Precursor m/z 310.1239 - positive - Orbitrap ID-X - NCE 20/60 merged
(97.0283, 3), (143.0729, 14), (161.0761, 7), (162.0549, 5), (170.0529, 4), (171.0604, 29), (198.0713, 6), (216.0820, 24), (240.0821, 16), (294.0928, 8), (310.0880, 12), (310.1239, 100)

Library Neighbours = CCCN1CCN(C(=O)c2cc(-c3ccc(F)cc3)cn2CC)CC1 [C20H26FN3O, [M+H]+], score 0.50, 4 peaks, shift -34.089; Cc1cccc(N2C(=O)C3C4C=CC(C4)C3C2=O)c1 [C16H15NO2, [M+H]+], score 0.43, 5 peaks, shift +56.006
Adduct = [M+H]+
Formula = C19H16FNO2
Fragments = 294.0928 C18H13FNO2+, 216.0820 C13H11FNO+, 143.0729 C10H9N+
Smiles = CCc1c(O)cc(-c2ccc(F)cc2)n(-c2ccccc2)c1=O
